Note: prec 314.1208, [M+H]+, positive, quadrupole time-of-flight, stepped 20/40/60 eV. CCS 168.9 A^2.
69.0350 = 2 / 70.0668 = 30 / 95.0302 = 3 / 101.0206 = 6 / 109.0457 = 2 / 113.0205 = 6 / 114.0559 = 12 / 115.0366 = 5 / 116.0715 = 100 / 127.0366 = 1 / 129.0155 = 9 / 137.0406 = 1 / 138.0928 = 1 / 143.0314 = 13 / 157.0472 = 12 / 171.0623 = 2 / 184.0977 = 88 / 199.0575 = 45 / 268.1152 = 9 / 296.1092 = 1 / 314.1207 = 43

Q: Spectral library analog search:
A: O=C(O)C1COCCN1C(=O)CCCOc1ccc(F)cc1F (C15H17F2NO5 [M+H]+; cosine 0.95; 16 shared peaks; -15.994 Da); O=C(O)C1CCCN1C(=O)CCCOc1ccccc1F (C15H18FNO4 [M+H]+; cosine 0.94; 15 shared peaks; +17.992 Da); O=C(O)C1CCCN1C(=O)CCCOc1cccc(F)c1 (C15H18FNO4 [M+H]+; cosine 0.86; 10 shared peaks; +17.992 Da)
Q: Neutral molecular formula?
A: C15H17F2NO4
Q: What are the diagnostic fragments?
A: 70.0668 = pyrrolinium (proline/pyrrolidine immonium)
Q: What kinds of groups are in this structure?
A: carboxylic acid, amide, benzene ring, pyrrolidine, aryl fluoride
Q: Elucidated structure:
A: O=C(O)C1CCCN1C(=O)CCCOc1ccc(F)cc1F
Q: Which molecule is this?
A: (2R)-1-[4-(2,4-difluorophenoxy)butanoyl]pyrrolidine-2-carboxylic acid
